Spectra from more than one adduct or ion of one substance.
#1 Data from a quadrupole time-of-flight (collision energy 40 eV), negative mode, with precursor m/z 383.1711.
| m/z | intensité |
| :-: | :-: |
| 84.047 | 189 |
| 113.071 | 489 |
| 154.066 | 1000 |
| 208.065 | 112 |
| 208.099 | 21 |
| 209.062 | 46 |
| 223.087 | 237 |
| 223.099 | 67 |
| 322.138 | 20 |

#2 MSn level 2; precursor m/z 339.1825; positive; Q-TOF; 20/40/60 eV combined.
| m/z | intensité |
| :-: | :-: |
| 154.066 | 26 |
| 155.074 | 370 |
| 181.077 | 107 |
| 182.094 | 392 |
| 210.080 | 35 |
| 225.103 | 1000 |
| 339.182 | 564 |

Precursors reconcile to 338.1729 from 383.1711 as [M+HCOO]-, 338.1752 from 339.1825 as [M+H]+.
- Predicted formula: C19H22N4O2
- Label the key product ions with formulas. from the [M+H]+ precursor, 225.103 C14H13N2O+, 210.080 C13H10N2O+, 182.094 C8H12N3O2+, 181.077 C12H9N2+, 155.074 C11H9N+
- Molecular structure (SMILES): CC(NC(=O)N1CCNC(=O)C1C)c1ccc(-c2ccncc2)cc1
- So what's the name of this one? 2-methyl-3-oxo-N-{1-[4-(pyridin-4-yl)phenyl]ethyl}piperazine-1-carboxamide
